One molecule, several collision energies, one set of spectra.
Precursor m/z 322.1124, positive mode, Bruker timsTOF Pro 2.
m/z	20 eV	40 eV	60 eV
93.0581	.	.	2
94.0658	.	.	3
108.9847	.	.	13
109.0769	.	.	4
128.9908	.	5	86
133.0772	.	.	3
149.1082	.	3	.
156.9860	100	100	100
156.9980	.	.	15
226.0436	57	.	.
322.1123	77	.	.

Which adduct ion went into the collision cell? [M+H]+
Determine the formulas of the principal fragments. 226.0436 C11H10ClFNO+, 156.9860 C7H3ClFO+, 128.9908 C6H3ClF+
Identify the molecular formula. C16H17ClFN3O
SMILES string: Cc1n[nH]c(C)c1C1CCCN1C(=O)c1ccc(F)cc1Cl
